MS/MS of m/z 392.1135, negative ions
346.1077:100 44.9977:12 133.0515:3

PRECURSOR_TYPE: [M+HCOO]-
Neutral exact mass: 347.1149
Give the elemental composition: C16H18ClN5O2
Fragment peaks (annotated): 346.1077 C16H17ClN5O2-
What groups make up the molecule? methoxy; benzene ring; aryl chloride
Candidate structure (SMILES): COc1cc(CNc2ccc3nc(C)nn3n2)cc(Cl)c1OCC
MS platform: Orbitrap ID-X
Collision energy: NCE 15%
